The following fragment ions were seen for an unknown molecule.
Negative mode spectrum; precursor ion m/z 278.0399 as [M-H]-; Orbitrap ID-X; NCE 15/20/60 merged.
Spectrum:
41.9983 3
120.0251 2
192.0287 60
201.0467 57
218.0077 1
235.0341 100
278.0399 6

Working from [M-H]-: M = 278.0399 + 1.0073 = 279.0472 Da.
Neutral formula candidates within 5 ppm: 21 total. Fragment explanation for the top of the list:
C9H8F3N3O4 +1.7 ppm, 47%
C12H10FN3O2S -2.1 ppm, 100%
C6H9F4N3O5 -2.4 ppm, 74%
C5H13ClF2N5O2P +3.0 ppm, 55%
C13H14NO2PS -4.0 ppm, 73%
Formula C12H10FN3O2S matches the most product ion signal (-2.1 ppm, 9 rings plus double bonds).
Major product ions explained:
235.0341 C11H8FN2OS-, loss of isocyanic acid (CHNO)
192.0287 C10H7FNS-, loss of C2H2N2O2
41.9983 CNO-, loss of C11H9FN2OS; cyanate
Give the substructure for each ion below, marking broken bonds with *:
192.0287 *Nc1sc(-c2ccc(F)cc2)cc1*
Assigned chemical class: Thiophene carboxylic acids and derivatives
The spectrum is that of TPCA-1, C12H10FN3O2S, SMILES NC(=O)Nc1sc(-c2ccc(F)cc2)cc1C(N)=O.
